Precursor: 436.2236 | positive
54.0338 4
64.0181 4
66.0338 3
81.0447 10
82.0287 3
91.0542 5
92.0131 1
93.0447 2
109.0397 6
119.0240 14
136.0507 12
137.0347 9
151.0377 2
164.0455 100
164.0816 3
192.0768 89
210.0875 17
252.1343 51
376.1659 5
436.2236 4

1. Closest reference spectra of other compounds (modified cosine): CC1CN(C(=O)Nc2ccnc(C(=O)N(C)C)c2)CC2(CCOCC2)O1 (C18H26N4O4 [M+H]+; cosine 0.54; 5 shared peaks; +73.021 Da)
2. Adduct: [M+H]+
3. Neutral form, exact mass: 435.2158
4. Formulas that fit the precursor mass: C25H29N3O4 (+1.2 ppm), C21H33F3NO3P (+3.0 ppm), C12H34ClN9O4S (+4.7 ppm); 56 CHNOPSFCl formulas within 5 ppm
5. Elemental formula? C25H29N3O4
6. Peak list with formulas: 252.1343 C12H18N3O3+, 192.0768 C9H10N3O2+, 164.0455 C7H6N3O2+
7. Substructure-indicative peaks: 91.0542 = benzyl/tropylium
8. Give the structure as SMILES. CC(C)OCCCN1CC2=C(C1=O)C(c1ccc(OCc3ccccc3)cc1)NC(=O)N2
9. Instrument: Orbitrap ID-X, MSn scans merged into one pseudo-MS2
10. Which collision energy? stepped or merged NCE 15/20/30/40/60
